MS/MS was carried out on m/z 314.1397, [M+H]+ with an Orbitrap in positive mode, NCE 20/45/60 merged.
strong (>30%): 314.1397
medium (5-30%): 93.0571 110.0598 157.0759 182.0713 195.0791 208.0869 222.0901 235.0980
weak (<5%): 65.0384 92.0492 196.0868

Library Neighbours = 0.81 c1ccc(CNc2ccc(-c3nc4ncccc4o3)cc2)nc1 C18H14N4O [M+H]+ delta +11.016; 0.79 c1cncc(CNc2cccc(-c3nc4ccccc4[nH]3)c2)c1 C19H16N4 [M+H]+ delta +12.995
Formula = C19H15N5
Smiles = Cc1cc(NCc2ccccn2)n2c(nc3ccccc32)c1C#N
